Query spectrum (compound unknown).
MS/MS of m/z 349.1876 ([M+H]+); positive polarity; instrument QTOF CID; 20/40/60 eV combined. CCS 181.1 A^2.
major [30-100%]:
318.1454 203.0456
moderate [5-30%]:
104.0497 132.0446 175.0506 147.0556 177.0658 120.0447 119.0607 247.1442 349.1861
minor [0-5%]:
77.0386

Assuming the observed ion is [M+H]+, M is 349.1876 - 1.0073 = 348.1803 Da.
Candidates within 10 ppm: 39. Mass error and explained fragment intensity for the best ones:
C10H24N10O2S -0.3 ppm, 79%
C17H24N4O4 +1.6 ppm, 100%
C13H20N10O2 +9.3 ppm, 100%
Fragment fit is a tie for C17H24N4O4 and C13H20N10O2. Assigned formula C17H24N4O4 (+1.6 ppm, RDBE 8).
So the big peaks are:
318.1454 C16H20N3O4+, loss of methylamine (CH5N)
203.0456 C10H7N2O3+, loss of C7H18N2O
175.0506 C9H7N2O2+, loss of C8H18N2O2
132.0446 C8H6NO+, loss of C9H19N3O3
104.0497 C7H6N+, loss of C10H19N3O4
Verdict: CNC(=O)NC(=O)CNc1cccc(C(=O)N2CCCC(CO)C2)c1 (formula C17H24N4O4).
